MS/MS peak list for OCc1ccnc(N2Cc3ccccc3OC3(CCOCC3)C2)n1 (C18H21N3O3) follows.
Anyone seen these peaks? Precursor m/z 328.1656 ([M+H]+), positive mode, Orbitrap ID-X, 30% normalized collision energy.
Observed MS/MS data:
97.065 164 C6H9O+
107.049 89 C7H7O+
126.066 136 C5H8N3O+
152.082 22 C7H10N3O+
192.113 23 C10H14N3O+
204.113 32 C11H14N3O+
222.124 999 C11H16N3O2+
328.166 50 C18H22N3O3+
